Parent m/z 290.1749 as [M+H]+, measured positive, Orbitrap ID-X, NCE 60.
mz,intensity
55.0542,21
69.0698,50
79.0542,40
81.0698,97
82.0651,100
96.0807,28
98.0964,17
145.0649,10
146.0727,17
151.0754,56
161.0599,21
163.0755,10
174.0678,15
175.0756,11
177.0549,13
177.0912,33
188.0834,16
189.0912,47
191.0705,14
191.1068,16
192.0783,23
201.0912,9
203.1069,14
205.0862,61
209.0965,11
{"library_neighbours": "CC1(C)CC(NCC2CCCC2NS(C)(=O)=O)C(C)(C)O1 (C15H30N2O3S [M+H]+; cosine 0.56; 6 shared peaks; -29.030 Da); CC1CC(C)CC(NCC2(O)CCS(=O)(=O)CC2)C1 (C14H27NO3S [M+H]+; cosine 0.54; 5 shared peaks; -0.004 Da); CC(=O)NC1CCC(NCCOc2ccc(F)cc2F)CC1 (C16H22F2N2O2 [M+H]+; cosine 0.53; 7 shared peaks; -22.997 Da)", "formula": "C17H23NO3", "fragments": "205.0862 C12H13O3+; 82.0651 C5H8N+; 81.0698 C6H9+", "class": "Benzenoids > Indanes > Indanones", "groups": "ketone; methoxy; secondary amine; benzene ring; piperidine", "smiles": "COc1cc2c(cc1OC)C(=O)C(CC1CCNCC1)C2"}
